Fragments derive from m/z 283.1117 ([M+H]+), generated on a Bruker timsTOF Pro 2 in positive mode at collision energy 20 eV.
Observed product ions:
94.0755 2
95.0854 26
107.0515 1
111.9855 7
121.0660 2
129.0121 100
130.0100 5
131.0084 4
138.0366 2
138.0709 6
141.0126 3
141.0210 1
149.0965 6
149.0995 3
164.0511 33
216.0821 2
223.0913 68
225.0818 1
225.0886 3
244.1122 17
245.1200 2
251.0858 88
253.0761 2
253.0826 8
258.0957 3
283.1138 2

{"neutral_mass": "282.1038", "candidate_formulas": "C13H18N2O3S (+2.2 ppm), C8H13F3N6O2 (-2.8 ppm), C10H17ClF2N4O (-5.2 ppm), C13H18F4S (-7.5 ppm); 30 CHNOPSFCl formulas within 10 ppm", "formula": "C13H18N2O3S", "precursor_ion": "C13H19N2O3S+", "groups": "ester, amide, methoxy, thiazole", "smiles": "COC(=O)C1(CNC(=O)c2cscn2)CCCCC1"}
